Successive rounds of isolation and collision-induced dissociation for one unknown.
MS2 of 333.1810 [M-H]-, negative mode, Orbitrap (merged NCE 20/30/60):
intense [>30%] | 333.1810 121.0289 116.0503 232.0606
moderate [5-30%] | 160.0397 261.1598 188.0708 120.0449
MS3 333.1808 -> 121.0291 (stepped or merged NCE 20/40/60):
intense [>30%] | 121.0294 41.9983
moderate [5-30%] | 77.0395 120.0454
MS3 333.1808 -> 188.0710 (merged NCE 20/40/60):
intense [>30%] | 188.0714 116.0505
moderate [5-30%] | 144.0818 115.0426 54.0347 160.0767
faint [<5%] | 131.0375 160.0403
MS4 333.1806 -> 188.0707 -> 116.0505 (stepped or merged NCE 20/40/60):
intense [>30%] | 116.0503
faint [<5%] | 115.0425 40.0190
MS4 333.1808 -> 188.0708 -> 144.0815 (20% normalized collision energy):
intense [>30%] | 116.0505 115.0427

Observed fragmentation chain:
C18H25N2O4- -(C7H15NO2)-> C11H10NO2- -(C3H4O2)-> C8H6N-
C18H25N2O4- -(C7H15NO2)-> C11H10NO2- -(CO2)-> C10H10N-
FORMULA: C18H26N2O4
CLASS: Organic acids and derivatives > Carboxylic acids and derivatives > Amino acids, peptides, and analogues
SMILES: CCCN(CCC)C(=O)C(CCC(=O)O)NC(=O)c1ccccc1
NAME: proglumide
